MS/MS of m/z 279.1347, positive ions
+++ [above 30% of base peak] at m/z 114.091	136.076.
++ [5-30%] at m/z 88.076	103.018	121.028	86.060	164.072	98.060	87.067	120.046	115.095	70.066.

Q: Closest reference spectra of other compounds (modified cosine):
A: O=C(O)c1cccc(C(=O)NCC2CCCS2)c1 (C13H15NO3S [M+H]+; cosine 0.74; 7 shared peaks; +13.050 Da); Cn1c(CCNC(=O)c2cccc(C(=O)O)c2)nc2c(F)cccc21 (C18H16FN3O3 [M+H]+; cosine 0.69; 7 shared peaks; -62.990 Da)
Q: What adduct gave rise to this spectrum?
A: [M+H]+
Q: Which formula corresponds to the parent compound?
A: C14H18N2O4
Q: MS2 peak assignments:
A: 136.076 C8H10NO+; 114.091 C6H12NO+; 88.076 C4H10NO+
Q: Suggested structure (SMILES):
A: CC(Oc1ccc(C(N)=O)cc1)C(=O)N1CCOCC1
Q: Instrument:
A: Bruker timsTOF Pro 2
Q: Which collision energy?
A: 40 eV
Q: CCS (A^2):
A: 168.9
